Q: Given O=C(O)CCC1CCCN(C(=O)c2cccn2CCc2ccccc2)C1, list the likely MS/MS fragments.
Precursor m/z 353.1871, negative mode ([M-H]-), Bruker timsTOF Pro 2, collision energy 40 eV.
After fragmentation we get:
109.040 24 C5H5N2O-
110.025 5
156.103 36 C8H14NO2-
177.103 7 C10H13N2O-
187.124 4 C12H15N2-
205.134 100 C12H17N2O-
231.115 2 C13H15N2O2-
249.124 9 C13H17N2O3-
CCS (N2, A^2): 196.1
